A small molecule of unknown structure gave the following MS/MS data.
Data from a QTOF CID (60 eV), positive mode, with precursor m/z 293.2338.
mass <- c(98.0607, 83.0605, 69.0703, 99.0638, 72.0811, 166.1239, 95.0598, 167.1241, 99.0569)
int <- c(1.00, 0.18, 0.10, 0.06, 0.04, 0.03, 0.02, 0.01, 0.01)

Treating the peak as [M+H]+ leaves a neutral of 293.2338 - 1.0073 = 292.2265 Da.
10 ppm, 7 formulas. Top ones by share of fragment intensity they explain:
C16H28N4O +0.7 ppm, 95%
C13H29FN4O2 -3.2 ppm, 12%
C14H33N2O2P -4.9 ppm, 9%
C9H25FN10 +6.0 ppm, 22%
C16H33FOS +10.0 ppm, 7%
m/z 98.0607: C5H8NO+ (C16H28N4O); unassigned (C9H25FN10).
Of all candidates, C16H28N4O explains the product ions best (+0.7 ppm, RDBE 5).
Fragment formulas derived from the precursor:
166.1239 C10H16NO+, loss of C6H13N3
98.0607 C5H8NO+, loss of C11H21N3
83.0605 C4H7N2+, loss of C12H22N2O
72.0811 C4H10N+, loss of C12H19N3O
69.0703 C5H9+, loss of C11H20N4O
Confirmed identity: N-cyclopentyl-N-[2-(dimethylamino)ethyl]-3-(4-methyl-1H-pyrazol-1-yl)propanamide, C16H28N4O, C1CCCC1N(CCN(C)C)C(=O)CCn1cc(C)cn1
